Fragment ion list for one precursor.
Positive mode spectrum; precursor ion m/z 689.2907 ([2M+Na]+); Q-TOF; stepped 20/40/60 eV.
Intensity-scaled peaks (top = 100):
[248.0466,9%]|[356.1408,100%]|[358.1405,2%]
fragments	248.0466 C9H11N3NaO2S+
formula	C17H23N3O2S
rdbe	8
smiles	NC(=O)NC(CC(=O)N1CC2(CCC2)C1C1CC1)c1cccs1
